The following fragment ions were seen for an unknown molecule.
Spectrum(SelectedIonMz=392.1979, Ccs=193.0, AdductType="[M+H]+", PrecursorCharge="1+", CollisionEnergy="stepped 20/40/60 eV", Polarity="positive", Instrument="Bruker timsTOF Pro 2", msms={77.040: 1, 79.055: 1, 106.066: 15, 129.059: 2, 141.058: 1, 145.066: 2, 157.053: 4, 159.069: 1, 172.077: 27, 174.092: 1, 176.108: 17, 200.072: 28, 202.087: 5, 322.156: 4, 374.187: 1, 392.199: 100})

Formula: C23H25N3O3
Name: N-[(3-butanamidophenyl)methyl]-7-methoxy-2-methylquinoline-3-carboxamide
Smiles: N(C(=O)CCC)c1cccc(CNC(=O)c2cc3ccc(OC)cc3nc2C)c1
